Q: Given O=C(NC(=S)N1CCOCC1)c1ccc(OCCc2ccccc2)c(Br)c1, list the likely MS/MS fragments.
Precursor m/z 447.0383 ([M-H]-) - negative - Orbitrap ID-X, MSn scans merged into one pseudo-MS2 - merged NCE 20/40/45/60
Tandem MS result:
**above 30% of base peak** 57.975 [CNS-] / 447.039 [C20H20BrN2O3S-]
**5-30%** 78.919 [Br-] / 150.986 / 170.945 [C6H4BrO-] / 201.909 / 255.907 [C8H3BrNO2S-] / 263.049 [C12H11N2O3S-] / 294.954 [C11H8BrN2OS-]
**below 5%** 56.980 [C2HS-] / 106.996 / 311.958
